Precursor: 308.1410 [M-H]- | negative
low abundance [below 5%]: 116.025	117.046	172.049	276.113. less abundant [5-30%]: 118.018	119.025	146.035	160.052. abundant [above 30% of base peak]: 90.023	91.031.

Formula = C18H19N3O2
Precursor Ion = C18H18N3O2-
Fragments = 160.052 C8H6N3O-, 91.031 C5H3N2-, 90.023 C5H2N2-
Groups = amide; alcohol; nitrile; benzene ring; piperidine
Smiles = N#Cc1cc(C(=O)N2CCC(c3ccccc3)C(CO)C2)c[nH]1
Name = 4-[(3R,4R)-3-(hydroxymethyl)-4-phenylpiperidine-1-carbonyl]-1H-pyrrole-2-carbonitrile
Instrument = Bruker timsTOF Pro 2
Collision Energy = 60 eV
Ccs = 178.4
